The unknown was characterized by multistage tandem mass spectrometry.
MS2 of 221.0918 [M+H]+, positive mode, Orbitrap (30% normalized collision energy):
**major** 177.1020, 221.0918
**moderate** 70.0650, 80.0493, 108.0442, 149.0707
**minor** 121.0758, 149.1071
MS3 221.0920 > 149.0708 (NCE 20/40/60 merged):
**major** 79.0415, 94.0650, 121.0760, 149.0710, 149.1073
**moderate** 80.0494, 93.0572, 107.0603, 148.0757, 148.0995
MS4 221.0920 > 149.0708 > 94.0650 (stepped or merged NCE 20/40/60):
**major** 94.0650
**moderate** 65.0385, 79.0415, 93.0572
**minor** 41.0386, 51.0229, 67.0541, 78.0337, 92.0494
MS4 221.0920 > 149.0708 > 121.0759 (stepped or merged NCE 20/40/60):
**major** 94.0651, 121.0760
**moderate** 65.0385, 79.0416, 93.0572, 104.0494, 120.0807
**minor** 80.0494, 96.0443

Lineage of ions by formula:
C11H13N2O3+ -(C3H4O2)-> C8H9N2O+ -(C2HNO)-> C6H8N+
C11H13N2O3+ -(C3H4O2)-> C8H9N2O+ -(CO)-> C7H9N2+
1. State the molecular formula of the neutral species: C11H12N2O3
2. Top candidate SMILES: O=C(O)C1CCCN1C(=O)c1ccncc1
